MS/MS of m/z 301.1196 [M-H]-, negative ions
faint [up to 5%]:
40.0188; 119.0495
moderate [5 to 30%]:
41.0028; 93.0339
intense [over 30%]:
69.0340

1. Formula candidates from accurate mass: C16H18N2O4 (+0.7 ppm), C13H19FN2O5 (-3.1 ppm), C17H14N6 (-3.7 ppm), C12H25F2O2PS (-4.0 ppm); 20 CHNOPSFCl formulas within 5 ppm
2. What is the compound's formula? C16H18N2O4
3. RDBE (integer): 9
4. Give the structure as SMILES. Cc1noc(C)c1CN1CCOc2ccccc2C1C(=O)O
5. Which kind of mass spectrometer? Orbitrap ID-X
6. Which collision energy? 60% (normalized)
